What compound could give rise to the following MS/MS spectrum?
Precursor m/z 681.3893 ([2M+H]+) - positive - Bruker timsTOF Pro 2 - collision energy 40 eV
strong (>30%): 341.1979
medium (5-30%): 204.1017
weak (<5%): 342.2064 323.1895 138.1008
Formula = C19H24N4O2
Smiles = O=C(O)C1CN(Cc2nnc3n2CCCCC3)CC1c1ccccc1
